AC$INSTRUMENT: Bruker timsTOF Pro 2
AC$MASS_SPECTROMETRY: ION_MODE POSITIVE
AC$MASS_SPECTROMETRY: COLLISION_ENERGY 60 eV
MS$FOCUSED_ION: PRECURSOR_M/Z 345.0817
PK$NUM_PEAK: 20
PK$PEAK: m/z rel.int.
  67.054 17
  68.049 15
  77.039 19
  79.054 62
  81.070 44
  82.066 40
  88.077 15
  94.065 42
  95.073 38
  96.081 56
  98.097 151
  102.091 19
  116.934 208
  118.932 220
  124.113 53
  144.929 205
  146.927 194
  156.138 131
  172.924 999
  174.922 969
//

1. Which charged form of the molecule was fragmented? [M+H]+
2. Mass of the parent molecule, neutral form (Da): 344.0736
3. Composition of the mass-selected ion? C14H22BrN2O3+
4. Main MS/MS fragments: 172.924 C5H2BrO2+; 144.929 C4H2BrO+; 116.934 C3H2Br+
5. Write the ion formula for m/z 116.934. C3H2Br+
6. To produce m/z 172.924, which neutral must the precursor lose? C9H20N2O
7. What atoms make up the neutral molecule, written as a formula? C14H21BrN2O3
8. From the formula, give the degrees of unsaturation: 5
9. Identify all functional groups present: amide; methoxy; tertiary amine; piperidine; furan; aryl bromide
10. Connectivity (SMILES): COCCN1CCC(CNC(=O)c2coc(Br)c2)CC1
